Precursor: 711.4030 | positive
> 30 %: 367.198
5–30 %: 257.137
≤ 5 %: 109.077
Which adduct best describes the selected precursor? [2M+Na]+
Formula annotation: C16H24N8O
Ion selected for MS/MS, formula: C32H48N16NaO2+
What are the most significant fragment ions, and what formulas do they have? 367.198 C16H24N8NaO+; 257.137 C12H18N4NaO+
Identify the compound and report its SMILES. Cc1nn(C)c(C)c1C1C(NCc2nnnn2C2CC2)CC(=O)N1C
MS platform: Bruker timsTOF Pro 2
Collision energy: 20/40/60 eV combined
CCS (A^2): 267.3
